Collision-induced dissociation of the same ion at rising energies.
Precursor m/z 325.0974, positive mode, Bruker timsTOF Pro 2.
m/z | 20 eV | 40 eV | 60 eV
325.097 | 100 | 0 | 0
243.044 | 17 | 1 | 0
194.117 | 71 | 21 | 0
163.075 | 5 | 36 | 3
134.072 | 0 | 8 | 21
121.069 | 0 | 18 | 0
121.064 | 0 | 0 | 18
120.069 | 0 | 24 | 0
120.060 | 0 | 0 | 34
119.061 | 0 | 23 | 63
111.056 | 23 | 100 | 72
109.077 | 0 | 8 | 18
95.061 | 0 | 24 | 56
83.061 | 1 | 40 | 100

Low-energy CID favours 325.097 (C13H17N4O4S+), whereas high-energy CID favours 83.061 (C4H7N2+).
Adduct: [M+H]+
Fragments: 243.044 C9H11N2O4S+; 134.072 C7H8N3+; 120.069 C7H8N2+; 119.061 C7H7N2+; 111.056 C5H7N2O+; 109.077 C6H9N2+; 95.061 C5H7N2+; 83.061 C4H7N2+
Formula: C13H16N4O4S
Smiles: CN1C(=O)CC(NS(=O)(=O)c2ccco2)C1c1ccnn1C
Name: N-[(2R,3R)-1-methyl-2-(1-methyl-1H-pyrazol-5-yl)-5-oxopyrrolidin-3-yl]furan-2-sulfonamide
